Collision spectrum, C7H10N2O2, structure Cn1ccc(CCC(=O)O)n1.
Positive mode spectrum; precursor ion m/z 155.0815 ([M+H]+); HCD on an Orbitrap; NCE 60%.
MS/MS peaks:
95.060   100,
42.034   18,
55.041   16,
109.076   14,
68.049   12,
67.041   5,
54.034   5,
83.060   5,
82.065   4,
41.038   4,
56.049   4,
81.044   3,
65.038   2
